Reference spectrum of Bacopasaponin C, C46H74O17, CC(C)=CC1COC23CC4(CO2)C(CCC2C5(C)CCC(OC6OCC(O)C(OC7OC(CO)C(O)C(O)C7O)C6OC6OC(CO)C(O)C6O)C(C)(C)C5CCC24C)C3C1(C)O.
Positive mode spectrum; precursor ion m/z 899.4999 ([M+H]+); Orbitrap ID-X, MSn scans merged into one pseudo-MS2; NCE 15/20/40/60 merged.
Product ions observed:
INTENSE (above 30% of base peak) | 473.3620 [C30H49O4+]
MODERATE (5-30%) | 69.0335 [C4H5O+], 81.0698 [C6H9+], 85.0284 [C4H5O2+], 93.0699 [C7H9+], 95.0855 [C7H11+], 97.0283 [C5H5O2+], 107.0856 [C8H11+], 109.1011 [C8H13+], 133.0492 [C5H9O4+], 437.3412 [C30H45O2+], 455.3517 [C30H47O3+]
